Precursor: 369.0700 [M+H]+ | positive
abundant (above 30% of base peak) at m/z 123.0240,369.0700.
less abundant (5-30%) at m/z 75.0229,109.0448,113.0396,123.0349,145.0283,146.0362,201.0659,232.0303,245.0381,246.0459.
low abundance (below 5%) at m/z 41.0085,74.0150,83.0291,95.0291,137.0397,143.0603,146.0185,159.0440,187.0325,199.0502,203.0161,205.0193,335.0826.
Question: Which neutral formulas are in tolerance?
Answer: C19H13FN2O3S (-1.0 ppm), C8H13ClF4N6O4 (+1.2 ppm), C13H18ClFN2O5S (+5.0 ppm); 87 CHNOPSFCl formulas within 5 ppm
Question: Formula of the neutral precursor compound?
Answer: C19H13FN2O3S
Question: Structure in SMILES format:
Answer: O=C(CSc1ccc(-c2ccc3c(c2)OCO3)nn1)c1ccc(F)cc1
Question: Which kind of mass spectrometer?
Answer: Orbitrap ID-X, MSn scans merged into one pseudo-MS2
Question: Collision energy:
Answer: merged NCE 20/40/45/60
